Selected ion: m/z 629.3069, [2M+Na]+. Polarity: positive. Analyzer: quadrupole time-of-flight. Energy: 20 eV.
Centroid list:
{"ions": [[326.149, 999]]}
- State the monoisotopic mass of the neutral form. 303.1583
- Molecular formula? C16H21N3O3
- Annotated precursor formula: C32H42N6NaO6+
- Main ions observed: 326.149 C16H21N3NaO3+
